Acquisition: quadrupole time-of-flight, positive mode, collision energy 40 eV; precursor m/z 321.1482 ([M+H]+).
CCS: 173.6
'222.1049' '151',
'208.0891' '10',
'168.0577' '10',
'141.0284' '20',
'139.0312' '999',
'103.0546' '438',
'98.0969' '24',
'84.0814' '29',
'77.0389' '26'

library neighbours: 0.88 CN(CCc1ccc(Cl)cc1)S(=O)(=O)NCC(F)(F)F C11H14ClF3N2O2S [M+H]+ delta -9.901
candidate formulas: C11H18F2N6O3 (+0.2 ppm), C16H21ClN4O (+1.7 ppm), C9H23F2N4O4P (-4.9 ppm), C14H25FN2OS2 (+5.3 ppm), C15H25ClO5 (+5.8 ppm); 43 CHNOPSFCl formulas within 10 ppm
formula: C16H21ClN4O
fragments: 222.1049 C13H17ClN+, 139.0312 C8H8Cl+, 103.0546 C8H7+
smiles: OCc1cn(C2CCCN(CCc3ccc(Cl)cc3)C2)nn1
